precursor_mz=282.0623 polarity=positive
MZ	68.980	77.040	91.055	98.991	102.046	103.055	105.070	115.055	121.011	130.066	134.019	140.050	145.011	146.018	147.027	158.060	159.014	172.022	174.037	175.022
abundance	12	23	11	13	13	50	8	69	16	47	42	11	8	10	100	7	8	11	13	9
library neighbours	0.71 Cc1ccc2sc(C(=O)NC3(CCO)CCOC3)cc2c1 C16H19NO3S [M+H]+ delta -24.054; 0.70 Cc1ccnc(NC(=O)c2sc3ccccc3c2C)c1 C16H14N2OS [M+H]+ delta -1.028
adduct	[M+H]+
candidate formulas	C6H12F4N3O3P (-0.8 ppm), C13H15NO2S2 (+2.1 ppm), C6H15F3N3O2PS (-8.7 ppm); 38 CHNOPSFCl formulas within 10 ppm
formula	C13H15NO2S2
precursor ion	C13H16NO2S2+
fragments	174.037 C10H8NS+, 121.011 C7H5S+, 98.991 C4H3OS+, 91.055 C7H7+, 77.040 C6H5+
groups	alcohol; methoxy; thioether; benzene ring
smiles	COc1nsc(CO)c1-c1cccc(CSC)c1
instrument	Bruker timsTOF Pro 2
collision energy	60 eV
ccs	165.3
